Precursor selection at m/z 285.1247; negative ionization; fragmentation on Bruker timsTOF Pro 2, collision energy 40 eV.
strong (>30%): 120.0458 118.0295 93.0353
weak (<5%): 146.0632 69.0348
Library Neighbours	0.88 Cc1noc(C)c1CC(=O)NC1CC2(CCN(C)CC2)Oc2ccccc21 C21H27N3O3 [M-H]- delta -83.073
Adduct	[M-H]-
Formula	C16H18N2O3
Smiles	Cc1noc(C)c1CC(=O)NC1CCOc2ccccc21
